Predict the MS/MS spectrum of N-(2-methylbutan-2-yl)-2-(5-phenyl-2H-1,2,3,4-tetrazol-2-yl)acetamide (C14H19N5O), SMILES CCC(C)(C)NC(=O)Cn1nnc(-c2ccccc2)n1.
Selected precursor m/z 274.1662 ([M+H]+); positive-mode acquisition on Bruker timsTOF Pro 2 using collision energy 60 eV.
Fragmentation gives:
mz <- c(77.0389, 83.0868, 86.0970, 89.0409, 90.0467, 91.0547, 104.0503)
intensity <- c(355, 53, 169, 33, 118, 137, 1000)
label <- c("C6H5+", NA, "C5H12N+", NA, NA, NA, NA)
Collision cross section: 172.3
